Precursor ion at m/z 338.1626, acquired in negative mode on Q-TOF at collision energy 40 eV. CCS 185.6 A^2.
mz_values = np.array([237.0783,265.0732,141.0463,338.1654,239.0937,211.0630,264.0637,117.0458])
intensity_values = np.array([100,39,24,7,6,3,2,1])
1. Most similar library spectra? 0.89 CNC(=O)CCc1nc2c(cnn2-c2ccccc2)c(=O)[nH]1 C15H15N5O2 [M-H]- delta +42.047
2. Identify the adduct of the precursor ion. [M-H]-
3. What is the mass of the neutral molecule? 339.1695
4. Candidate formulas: C18H21N5O2 (+1.0 ppm), C13H24F3N5S (-1.7 ppm), C12H27Cl2N7 (-1.8 ppm), C15H31ClNO3P (-9.2 ppm); 33 CHNOPSFCl formulas within 10 ppm
5. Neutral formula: C18H21N5O2
6. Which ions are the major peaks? 265.0732 C14H9N4O2-, 239.0937 C13H11N4O-, 237.0783 C13H9N4O-
7. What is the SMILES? CC(C)CNC(=O)CCc1nc2c(cnn2-c2ccccc2)c(=O)[nH]1
8. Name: N-(2-methylpropyl)-3-{4-oxo-1-phenyl-1H,4H,5H-pyrazolo[3,4-d]pyrimidin-6-yl}propanamide
